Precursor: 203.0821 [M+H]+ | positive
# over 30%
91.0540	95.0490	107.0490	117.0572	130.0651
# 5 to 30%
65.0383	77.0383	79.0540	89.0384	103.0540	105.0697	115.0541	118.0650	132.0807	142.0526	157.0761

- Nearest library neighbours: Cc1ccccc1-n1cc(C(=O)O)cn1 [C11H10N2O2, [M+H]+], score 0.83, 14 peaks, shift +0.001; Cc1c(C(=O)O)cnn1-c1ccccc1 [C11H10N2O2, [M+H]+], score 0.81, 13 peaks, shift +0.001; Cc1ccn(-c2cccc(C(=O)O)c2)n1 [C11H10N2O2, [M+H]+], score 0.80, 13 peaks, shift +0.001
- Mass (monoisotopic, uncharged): 202.0742
- Write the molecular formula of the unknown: C11H10N2O2
- Precursor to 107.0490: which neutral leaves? C4H4N2O
- Notable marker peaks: 77.0383 = phenyl
- Give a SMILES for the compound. c1c(C(=O)O)ccc(-n2cccn2)c1C
- Instrument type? Orbitrap ID-X
- Energy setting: NCE 60
